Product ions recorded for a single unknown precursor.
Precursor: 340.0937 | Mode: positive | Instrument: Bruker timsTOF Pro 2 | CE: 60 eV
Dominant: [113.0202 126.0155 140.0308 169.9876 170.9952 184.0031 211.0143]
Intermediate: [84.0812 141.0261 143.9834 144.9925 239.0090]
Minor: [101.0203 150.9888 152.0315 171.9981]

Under [M+H]+, neutral M equals 340.0937 - 1.0073 = 339.0864 Da.
A 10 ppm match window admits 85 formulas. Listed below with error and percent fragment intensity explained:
C10H13N9O3S +0.6 ppm, 99%
C14H14FN3O6 -0.7 ppm, 82%
C8H15F2N9S2 +1.3 ppm, 92%
C17H13N3O5 +2.7 ppm, 84%
C15H15F2N3O2S +3.3 ppm, 100%
Going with C15H15F2N3O2S here - most fragments fit it, +3.3 ppm off, RDBE 9.
Working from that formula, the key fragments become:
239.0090 C10H5F2N2OS+, loss of C5H11NO
211.0143 C9H5F2N2S+, loss of C6H11NO2
126.0155 C6H2F2N+, loss of C9H14N2O2S
113.0202 C6H3F2+, loss of C9H13N3O2S
84.0812 C5H10N+, loss of C10H6F2N2O2S; tetrahydropyridinium (piperidine type)
Rough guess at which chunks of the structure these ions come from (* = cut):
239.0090 *C(=O)c1csc(Nc2cc(F)cc(F)c2)n1
211.0143 *c1csc(Nc2cc(F)cc(F)c2)n1
126.0155 *Nc1cc(F)cc(F)c1
113.0202 *c1cc(F)cc(F)c1
The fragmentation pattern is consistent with O=C(c1csc(Nc2cc(F)cc(F)c2)n1)N1CCCC(O)C1, formula C15H15F2N3O2S.
